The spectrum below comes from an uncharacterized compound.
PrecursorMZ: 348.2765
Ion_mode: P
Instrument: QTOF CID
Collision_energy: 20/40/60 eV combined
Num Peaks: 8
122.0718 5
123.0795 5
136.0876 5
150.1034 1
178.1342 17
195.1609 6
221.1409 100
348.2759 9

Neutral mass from [M+H]+: 348.2765 - 1.0073 = 347.2692 Da.
Q: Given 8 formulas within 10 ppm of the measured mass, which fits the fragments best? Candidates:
C16H34FN5O2 -1.2 ppm, 76%
C19H33N5O +2.1 ppm, 100%
C17H38N3O2P -2.7 ppm, 78%
C18H38ClN3O -3.2 ppm, 72%
C19H41NS2 +3.4 ppm, 72%
Top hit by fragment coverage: C19H33N5O [+2.1 ppm, RDBE 6]
Fragment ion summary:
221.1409 C11H17N4O+, loss of C8H17N
195.1609 C10H19N4+, loss of C9H15NO
178.1342 C10H16N3+, loss of C9H18N2O
136.0876 C7H10N3+, loss of C12H24N2O
123.0795 C8H11O+, loss of C11H23N5
122.0718 C6H8N3+, loss of C13H26N2O
Suggested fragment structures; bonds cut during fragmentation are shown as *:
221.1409 *C(=O)NCCCc1nnc2n1CCCCC2
195.1609 *NCCCc1nnc2n1CCCCC2
178.1342 *CCCc1nnc2n1CCCCC2
136.0876 *c1nnc2n1CCCCC2
What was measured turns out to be CC1CCCC(NC(=O)NCCCc2nnc3n2CCCCC3)CC1, i.e. C19H33N5O.
